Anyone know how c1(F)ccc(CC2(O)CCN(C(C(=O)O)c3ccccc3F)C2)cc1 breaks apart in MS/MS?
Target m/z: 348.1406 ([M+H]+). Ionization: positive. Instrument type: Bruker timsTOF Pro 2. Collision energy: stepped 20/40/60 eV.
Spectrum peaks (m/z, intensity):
S (>30%)	97.0455, 109.0454 [C7H6F+], 125.0402 [C7H6FO+], 178.1032 [C11H13FN+], 330.1309 [C19H18F2NO2+], 348.1416 [C19H20F2NO3+]
M (5-30%)	153.0353, 176.0874 [C11H11FN+]
